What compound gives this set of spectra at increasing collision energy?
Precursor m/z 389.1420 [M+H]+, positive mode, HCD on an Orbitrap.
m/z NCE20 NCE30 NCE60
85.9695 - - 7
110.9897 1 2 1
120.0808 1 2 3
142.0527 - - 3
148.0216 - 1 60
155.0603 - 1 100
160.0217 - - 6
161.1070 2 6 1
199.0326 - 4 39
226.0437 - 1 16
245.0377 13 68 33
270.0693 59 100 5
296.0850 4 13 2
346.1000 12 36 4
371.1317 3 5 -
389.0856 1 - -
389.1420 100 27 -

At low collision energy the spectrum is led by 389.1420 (C22H21N4OS+); at high energy, 155.0603 (C10H7N2+) takes over.
- Interpreted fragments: 346.1000 C20H16N3OS+, 296.0850 C16H14N3OS+, 270.0693 C14H12N3OS+, 226.0437 C12H8N3S+, 199.0326 C11H7N2S+, 155.0603 C10H7N2+
- Identify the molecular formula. C22H20N4OS
- Write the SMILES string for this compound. n1c(C(=O)N2CCN(c3ccccc3)CC2)csc1-c1cc2ccccc2[nH]1
